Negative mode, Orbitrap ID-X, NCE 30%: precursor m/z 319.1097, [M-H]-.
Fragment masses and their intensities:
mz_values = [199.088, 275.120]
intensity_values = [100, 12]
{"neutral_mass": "320.1161", "precursor_ion": "C19H15N2O3-", "formula": "C19H16N2O3", "smiles": "Cc1nc(=O)c(-c2ccccc2)c(C)n1-c1cccc(C(=O)O)c1"}
